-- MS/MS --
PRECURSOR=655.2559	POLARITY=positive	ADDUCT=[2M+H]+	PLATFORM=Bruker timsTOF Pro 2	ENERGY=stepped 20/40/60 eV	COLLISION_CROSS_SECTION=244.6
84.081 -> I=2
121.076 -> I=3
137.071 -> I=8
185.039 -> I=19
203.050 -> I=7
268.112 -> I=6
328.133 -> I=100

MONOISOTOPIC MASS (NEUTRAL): 327.1253
Based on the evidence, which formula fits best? C14H21N3O4S
Precursor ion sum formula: C28H43N6O8S2+
Which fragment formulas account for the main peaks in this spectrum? 268.112 C12H18N3O2S+
Groups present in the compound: carboxylic acid, sulfonamide, pyridine, piperidine
What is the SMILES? C(C(=O)O)C1CCCCN1S(=O)(=O)c1ccc(N(C)C)nc1
